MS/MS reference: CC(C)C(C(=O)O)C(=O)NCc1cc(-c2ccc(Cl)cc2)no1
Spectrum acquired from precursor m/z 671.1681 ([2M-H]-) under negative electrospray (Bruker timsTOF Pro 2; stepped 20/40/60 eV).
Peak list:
# High [over 30%]
291.0906 [C15H16ClN2O2-],335.0798 [C16H16ClN2O4-]
# Mid [5 to 30%]
100.0760 [C5H10NO-],273.0796 [C15H14ClN2O-]
# Low [up to 5%]
230.0741
Ion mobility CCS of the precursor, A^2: 259.9
